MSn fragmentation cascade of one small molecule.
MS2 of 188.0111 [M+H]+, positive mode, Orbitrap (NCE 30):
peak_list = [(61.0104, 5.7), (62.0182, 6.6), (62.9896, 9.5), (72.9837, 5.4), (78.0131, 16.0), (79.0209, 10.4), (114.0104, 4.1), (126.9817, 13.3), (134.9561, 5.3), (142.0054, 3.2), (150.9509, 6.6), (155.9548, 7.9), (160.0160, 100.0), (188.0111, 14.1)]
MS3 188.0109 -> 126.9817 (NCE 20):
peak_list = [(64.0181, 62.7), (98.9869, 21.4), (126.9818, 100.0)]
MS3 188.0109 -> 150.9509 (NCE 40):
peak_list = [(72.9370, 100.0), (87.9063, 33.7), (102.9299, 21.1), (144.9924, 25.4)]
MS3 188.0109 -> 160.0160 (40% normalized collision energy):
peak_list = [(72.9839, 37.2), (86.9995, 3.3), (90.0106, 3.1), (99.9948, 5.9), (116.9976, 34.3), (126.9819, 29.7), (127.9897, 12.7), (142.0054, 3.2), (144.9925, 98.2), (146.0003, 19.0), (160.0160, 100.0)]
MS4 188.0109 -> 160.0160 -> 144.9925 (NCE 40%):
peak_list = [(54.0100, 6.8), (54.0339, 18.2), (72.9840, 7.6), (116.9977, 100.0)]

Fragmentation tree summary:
C7H7ClNO3+ -(C2H5O2)-> C5H2ClNO+
C7H7ClNO3+ -(CO)-> C6H7ClNO2+ -(CH3)-> C5H4ClNO2+
{"formula": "C7H6ClNO3", "smiles": "n1c(OC)ccc(Cl)c1C(=O)O"}
